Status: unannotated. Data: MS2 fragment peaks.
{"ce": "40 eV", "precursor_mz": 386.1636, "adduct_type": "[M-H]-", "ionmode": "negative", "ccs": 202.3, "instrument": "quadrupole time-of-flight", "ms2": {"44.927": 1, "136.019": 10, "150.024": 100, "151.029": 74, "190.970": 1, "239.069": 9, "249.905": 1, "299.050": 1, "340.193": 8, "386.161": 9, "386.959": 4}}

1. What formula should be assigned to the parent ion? C19H21FN5O3-
2. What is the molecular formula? C19H22FN5O3
3. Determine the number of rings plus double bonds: 11
4. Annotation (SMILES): COCCN1C(=O)CC(CNc2nc3cc(F)ccc3o2)C1c1cnn(C)c1
